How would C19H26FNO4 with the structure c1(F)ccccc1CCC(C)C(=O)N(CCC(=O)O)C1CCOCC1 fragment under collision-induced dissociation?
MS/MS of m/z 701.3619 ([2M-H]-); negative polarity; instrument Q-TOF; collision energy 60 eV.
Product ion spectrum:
over 30%: 278.1560 [C16H21FNO2-] 172.0971 [C8H14NO3-] | 5 to 30%: 156.1050 [C8H14NO2-] 126.0923 [C7H12NO-] 350.1771 [C19H25FNO4-] 258.1491 [C16H20NO2-] | up to 5%: 109.0449 [C7H6F-] 71.0513 [C4H7O-]
